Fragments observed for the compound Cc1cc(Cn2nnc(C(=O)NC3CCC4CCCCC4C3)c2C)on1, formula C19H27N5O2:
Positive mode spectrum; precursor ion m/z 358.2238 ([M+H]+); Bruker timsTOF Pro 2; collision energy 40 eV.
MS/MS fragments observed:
223.0831 (3), 222.0995 (7, C9H12N5O2+), 205.0731 (72, C9H9N4O2+), 177.0668 (4), 149.0716 (12), 137.1327 (6, C10H17+), 137.0713 (69), 136.0398 (5), 125.0715 (3), 109.0762 (4), 108.0450 (4), 96.0447 (100, C5H6NO+), 95.0858 (39, C7H11+), 81.0702 (45, C6H9+), 80.0501 (4, C5H6N+), 79.0543 (6, C6H7+)
